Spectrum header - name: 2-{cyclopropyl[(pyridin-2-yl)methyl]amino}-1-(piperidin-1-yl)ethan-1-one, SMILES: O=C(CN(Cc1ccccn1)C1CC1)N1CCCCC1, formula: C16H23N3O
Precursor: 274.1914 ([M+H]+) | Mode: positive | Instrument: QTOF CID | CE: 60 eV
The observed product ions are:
        mz  Abundance
   92.0501       1.00
  132.0818       0.11
  117.0586       0.11
  118.0660       0.09
   93.0581       0.09
  131.0616       0.05
  106.0669       0.05
  120.0815       0.05
